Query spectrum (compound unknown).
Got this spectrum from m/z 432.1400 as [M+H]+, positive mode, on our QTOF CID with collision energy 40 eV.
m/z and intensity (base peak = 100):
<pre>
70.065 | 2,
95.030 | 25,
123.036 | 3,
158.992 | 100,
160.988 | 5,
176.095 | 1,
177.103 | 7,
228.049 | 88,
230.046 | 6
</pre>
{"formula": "C21H22FN3O4S", "name": "1-(4-fluorobenzenesulfonyl)-N-[4-(2-oxopyrrolidin-1-yl)phenyl]pyrrolidine-2-carboxamide", "smiles": "O=C(Nc1ccc(N2CCCC2=O)cc1)C1CCCN1S(=O)(=O)c1ccc(F)cc1"}
